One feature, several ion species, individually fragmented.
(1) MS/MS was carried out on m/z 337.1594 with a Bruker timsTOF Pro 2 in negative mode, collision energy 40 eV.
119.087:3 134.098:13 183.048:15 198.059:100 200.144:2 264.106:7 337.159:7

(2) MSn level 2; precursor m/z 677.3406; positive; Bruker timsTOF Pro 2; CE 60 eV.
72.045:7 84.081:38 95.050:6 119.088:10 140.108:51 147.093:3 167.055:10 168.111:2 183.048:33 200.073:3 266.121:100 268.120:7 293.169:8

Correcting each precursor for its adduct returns 338.1667 from 337.1594 as [M-H]-; 338.1667 from 677.3406 as [2M+H]+.
{"formula": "C17H26N2O3S", "fragments": "from the [2M+H]+ precursor, 293.169 C16H25N2OS+, 266.121 C14H20NO2S+, 183.048 C9H11O2S+, 140.108 C8H14NO+, 84.081 C5H10N+", "smiles": "C1CCCC1(NS(=O)(=O)c1ccc(C(C)C)cc1)C(=O)NCC"}
